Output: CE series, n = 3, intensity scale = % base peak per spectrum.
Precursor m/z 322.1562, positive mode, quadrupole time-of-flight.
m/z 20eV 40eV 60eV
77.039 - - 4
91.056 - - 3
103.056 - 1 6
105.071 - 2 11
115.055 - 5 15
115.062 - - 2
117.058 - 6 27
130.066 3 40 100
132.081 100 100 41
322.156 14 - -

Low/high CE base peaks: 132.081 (C9H10N+) / 130.066 (C9H8N+).
Question: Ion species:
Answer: [M+H]+
Question: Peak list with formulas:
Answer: 132.081 C9H10N+, 130.066 C9H8N+, 117.058 C8H7N+, 115.055 C9H7+, 105.071 C8H9+
Question: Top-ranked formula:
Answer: C19H19N3O2
Question: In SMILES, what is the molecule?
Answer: O=C1CCc2ccc(NC(=O)C3Cc4ccccc4CN3)cc2N1
